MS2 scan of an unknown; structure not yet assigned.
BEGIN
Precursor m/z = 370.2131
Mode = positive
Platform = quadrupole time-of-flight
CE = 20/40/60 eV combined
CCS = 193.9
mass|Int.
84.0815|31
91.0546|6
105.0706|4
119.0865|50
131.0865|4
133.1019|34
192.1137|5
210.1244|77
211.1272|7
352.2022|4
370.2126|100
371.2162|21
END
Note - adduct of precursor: [M+H]+
Give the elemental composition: C21H27N3O3
Name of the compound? 1-{1-[3-(3,5-dimethylphenyl)propanoyl]piperidin-4-yl}-5-methyl-1H-pyrazole-4-carboxylic acid
Give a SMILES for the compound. Cc1cc(C)cc(CCC(=O)N2CCC(n3ncc(C(=O)O)c3C)CC2)c1
